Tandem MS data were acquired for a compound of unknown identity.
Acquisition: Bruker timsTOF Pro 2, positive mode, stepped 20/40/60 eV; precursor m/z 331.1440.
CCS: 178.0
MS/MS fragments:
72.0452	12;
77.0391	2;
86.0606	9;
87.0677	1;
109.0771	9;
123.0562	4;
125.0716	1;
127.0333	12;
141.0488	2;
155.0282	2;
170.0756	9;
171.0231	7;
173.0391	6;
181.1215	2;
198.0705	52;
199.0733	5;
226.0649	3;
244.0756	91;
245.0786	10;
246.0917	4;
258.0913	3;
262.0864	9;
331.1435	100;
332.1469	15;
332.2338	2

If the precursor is [M+H]+, then M = 331.1440 - 1.0073 = 330.1367 Da.
We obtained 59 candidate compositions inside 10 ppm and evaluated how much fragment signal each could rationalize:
C13H22N4O4S +1.7 ppm, 90%
C12H24ClFN2O5 +2.9 ppm, 84%
C11H24FN2O6P +3.4 ppm, 84%
C10H20F2N4O6 +4.9 ppm, 82%
C15H23ClN2O4 +6.3 ppm, 85%
Going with C13H22N4O4S here - most fragments fit it, +1.7 ppm off, RDBE 5.
How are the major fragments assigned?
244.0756 C9H14N3O3S+, loss of morpholine (C4H9NO)
198.0705 C8H12N3OS+, loss of C5H11NO3
127.0333 C5H7N2S+, loss of C8H16N2O4
86.0606 C4H8NO+, loss of C9H15N3O3S
72.0452 C3H6NO+, loss of C10H17N3O3S
The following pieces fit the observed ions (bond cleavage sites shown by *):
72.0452 *C(=O)N(C)C
Compound: Cc1nn(CC(=O)N(C)C)c(C)c1S(=O)(=O)N1CCOCC1; Formula: C13H22N4O4S
